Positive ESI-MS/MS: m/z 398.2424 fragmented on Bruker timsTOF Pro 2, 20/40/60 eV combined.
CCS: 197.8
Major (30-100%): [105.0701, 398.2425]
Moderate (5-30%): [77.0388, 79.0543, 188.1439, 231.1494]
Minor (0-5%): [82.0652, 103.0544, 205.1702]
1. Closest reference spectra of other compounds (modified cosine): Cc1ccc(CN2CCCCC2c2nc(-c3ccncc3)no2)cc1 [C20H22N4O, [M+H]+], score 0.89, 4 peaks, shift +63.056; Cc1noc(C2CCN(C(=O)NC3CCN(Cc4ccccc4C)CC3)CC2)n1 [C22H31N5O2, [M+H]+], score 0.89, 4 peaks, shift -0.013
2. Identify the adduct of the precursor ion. [M+H]+
3. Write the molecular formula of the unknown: C21H30F3N3O
4. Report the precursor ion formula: C21H31F3N3O+
5. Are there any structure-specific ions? 77.0388 = phenyl
6. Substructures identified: tertiary amine; urea; benzene ring; piperidine; trifluoromethyl
7. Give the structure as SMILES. Cc1ccccc1CN1CCC(NC(=O)NC2CCC(C(F)(F)F)CC2)CC1
